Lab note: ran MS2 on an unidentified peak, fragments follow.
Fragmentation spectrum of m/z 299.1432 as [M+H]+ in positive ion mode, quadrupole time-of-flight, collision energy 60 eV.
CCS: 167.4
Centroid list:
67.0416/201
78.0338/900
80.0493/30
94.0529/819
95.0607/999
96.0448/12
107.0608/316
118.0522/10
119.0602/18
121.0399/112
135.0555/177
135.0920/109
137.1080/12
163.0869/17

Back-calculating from [M+H]+, 299.1432 - 1.0073 yields a neutral mass of 298.1359 Da.
Taking C14H22N2O3S from the 30 candidates at 10 ppm (+2.7 ppm error, RDBE 5).
Annotated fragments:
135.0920 C8H11N2+, loss of C6H12O3S
135.0555 C7H7N2O+, loss of C7H16O2S
121.0399 C6H5N2O+, loss of C8H18O2S
107.0608 C6H7N2+, loss of C8H16O3S
95.0607 C5H7N2+, loss of C9H16O3S
94.0529 C5H6N2+, loss of C9H17O3S
78.0338 C5H4N+, loss of C9H19NO3S
Fragment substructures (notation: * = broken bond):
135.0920 *n1ccccc1=NC(C)C
135.0555 *CC(=O)n1ccccc1=N*
121.0399 *N=c1ccccn1C(*)=O
95.0607 *N=c1ccccn1*
The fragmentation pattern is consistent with CC(C)CS(=O)(=O)CC(=O)n1ccccc1=NC(C)C, formula C14H22N2O3S.
